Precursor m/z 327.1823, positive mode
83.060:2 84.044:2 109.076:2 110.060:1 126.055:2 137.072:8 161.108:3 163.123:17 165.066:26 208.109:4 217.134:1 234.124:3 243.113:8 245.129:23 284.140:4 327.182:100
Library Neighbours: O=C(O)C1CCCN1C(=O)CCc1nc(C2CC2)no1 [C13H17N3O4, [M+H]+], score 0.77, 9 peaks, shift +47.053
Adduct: [M+H]+
Neutral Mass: 326.1743
Formula: C18H22N4O2
Smiles: O=C(CCc1nc(C2CC2)no1)N1CCN(c2ccccc2)CC1
Instrument: Bruker timsTOF Pro 2
Collision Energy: 20 eV
Ccs: 177.5
